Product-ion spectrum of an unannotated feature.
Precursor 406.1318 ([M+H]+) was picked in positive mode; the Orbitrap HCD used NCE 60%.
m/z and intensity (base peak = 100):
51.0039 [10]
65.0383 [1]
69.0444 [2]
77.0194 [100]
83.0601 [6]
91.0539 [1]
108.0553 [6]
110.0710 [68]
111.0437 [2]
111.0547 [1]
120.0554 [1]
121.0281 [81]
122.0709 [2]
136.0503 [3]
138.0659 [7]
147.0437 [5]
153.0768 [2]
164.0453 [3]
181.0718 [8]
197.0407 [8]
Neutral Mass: 405.1249
Precursor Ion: C18H18F2N5O4+
Fragments: 121.0281 C7H5O2+; 110.0710 C5H8N3+; 77.0194 C3H3F2+
Formula: C18H17F2N5O4
Groups: amide, imide, urea, benzene ring, imidazole
Smiles: n1ccn(C)c1C1(CNC(=O)c2ccc(OC3CC3(F)F)cc2)NC(=O)NC1=O
